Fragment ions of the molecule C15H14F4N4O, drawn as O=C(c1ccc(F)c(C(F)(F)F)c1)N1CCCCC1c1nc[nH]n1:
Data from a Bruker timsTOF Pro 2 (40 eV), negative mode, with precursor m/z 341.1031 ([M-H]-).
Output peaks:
81.034 4 C5H5O-
107.048 2
118.041 21 C6H4N3-
122.072 3 C6H8N3-
132.056 5 C7H6N3-
134.073 100 C7H8N3-
143.011 9 C7H2F3-
163.018 69 C7H3F4-
177.078 24 C8H9N4O-
206.023 42 C8H4F4NO-
227.063 13
254.074 4 C14H9FN3O-
321.096 3 C15H12F3N4O-
341.104 8 C15H13F4N4O-
CCS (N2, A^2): 173.8
